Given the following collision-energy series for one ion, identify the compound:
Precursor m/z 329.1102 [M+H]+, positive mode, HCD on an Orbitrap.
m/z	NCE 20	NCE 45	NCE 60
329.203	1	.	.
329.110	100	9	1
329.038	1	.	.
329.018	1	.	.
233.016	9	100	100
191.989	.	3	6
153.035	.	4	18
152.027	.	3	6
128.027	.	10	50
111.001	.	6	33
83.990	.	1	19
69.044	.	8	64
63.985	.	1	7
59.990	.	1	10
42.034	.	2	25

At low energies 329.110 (C13H21N4O2S2+) dominates the spectrum; 233.016 (C6H9N4O2S2+) does so at high energies.
1. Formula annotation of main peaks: 233.016 C6H9N4O2S2+, 153.035 C6H7N3S+, 83.990 C3H2NS+, 59.990 CH2NS+, 42.034 C2H4N+
2. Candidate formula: C13H20N4O2S2
3. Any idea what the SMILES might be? c12nc(C)c(S(=O)(=O)NC3CCCCCC3)n1nc(C)s2
